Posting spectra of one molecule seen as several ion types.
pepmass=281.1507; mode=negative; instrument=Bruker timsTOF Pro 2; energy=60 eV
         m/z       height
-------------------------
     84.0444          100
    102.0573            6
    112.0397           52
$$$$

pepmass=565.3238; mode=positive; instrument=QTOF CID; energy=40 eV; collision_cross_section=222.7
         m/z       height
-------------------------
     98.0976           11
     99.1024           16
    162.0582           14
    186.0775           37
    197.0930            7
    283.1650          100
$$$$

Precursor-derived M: 282.1580 from 281.1507 as [M-H]-, 282.1583 from 565.3238 as [2M+H]+.
Question: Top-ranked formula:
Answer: C14H22N2O4
Question: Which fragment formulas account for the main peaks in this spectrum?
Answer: from the [M-H]- precursor, 112.0397 C5H6NO2-, 102.0573 C4H8NO2-, 84.0444 C4H6NO-
Question: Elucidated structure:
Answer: CN(CCC(=O)O)C(=O)C1CC(=O)N(C2CCCC2)C1
